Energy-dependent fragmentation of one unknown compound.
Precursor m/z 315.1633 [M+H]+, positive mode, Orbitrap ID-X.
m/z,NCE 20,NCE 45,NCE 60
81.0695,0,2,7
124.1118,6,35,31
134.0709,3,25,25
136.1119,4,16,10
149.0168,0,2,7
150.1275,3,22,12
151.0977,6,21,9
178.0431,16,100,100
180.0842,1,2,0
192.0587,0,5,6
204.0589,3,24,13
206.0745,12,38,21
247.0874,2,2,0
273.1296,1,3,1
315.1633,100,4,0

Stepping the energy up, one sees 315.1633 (C17H23N4S+) lose its lead to 178.0431 (C8H8N3S+).
1. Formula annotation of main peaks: 206.0745 C10H12N3S+, 204.0589 C10H10N3S+, 178.0431 C8H8N3S+, 150.1275 C10H16N+, 136.1119 C9H14N+, 124.1118 C8H14N+
2. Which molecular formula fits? C17H22N4S
3. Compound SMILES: Cc1csc2c(N3CC(N4CC5CCCC5C4)C3)ncnc12
